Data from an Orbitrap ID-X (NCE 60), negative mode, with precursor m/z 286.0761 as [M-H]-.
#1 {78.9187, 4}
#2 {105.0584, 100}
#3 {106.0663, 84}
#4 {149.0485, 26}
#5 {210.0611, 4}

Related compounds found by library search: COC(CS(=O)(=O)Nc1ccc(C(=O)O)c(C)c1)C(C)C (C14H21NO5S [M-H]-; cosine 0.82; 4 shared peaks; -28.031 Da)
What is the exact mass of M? 287.0827
Formulas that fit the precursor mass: C7H16Cl2FN7 (+1.9 ppm), C12H17NO5S (+2.2 ppm), C14H19Cl2NO (-3.5 ppm); 15 CHNOPSFCl formulas within 5 ppm
Suggest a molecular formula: C12H17NO5S
Formula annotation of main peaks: 149.0485 C8H7NO2-; 106.0663 C7H8N-; 105.0584 C7H7N-
What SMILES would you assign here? COC(C)CS(=O)(=O)Nc1ccc(C(=O)O)c(C)c1
Known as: 4-(2-methoxypropanesulfonamido)-2-methylbenzoic acid
